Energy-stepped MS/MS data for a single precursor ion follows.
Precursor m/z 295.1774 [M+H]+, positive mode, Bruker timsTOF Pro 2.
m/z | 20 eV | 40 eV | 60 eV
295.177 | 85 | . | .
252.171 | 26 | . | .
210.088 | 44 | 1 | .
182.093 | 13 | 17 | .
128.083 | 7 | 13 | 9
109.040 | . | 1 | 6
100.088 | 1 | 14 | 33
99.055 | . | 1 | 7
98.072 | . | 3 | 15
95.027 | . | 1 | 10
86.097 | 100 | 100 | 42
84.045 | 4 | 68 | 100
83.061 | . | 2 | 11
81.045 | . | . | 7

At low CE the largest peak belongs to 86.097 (C5H12N+); by high CE, 84.045 (C4H6NO+) is largest.
fragments	252.171 C13H22N3O2+; 210.088 C9H12N3O3+; 182.093 C8H12N3O2+; 128.083 C5H10N3O+; 100.088 C4H10N3+; 98.072 C4H8N3+; 86.097 C5H12N+; 84.045 C4H6NO+
formula	C14H22N4O3
smiles	CC(C)CN1CC(C(=O)NCC(C)c2ncon2)CC1=O
